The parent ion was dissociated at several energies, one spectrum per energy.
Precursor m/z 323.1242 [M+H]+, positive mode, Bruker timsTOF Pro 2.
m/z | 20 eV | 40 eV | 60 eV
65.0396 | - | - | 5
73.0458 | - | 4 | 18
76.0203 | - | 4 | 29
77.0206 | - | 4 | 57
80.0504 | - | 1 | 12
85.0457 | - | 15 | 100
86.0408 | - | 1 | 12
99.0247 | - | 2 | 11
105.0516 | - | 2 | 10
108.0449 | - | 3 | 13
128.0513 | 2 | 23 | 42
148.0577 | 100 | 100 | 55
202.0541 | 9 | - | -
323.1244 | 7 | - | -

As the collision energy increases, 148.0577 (C6H8F2NO+) gives way to 85.0457 (C5H6F+) as the dominant ion.
Can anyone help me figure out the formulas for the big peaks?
148.0577 C6H8F2NO+, 108.0449 C6H6NO+, 86.0408 C4H5FN+, 85.0457 C5H6F+, 77.0206 C3H3F2+, 73.0458 C4H6F+
Suggest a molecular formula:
C13H20F2N2O3S
Annotated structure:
O=C(N1CCC(F)(F)CC1)N(C1CC1)C1CCS(=O)(=O)C1
Compound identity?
N-cyclopropyl-N-(1,1-dioxo-1lambda6-thiolan-3-yl)-4,4-difluoropiperidine-1-carboxamide
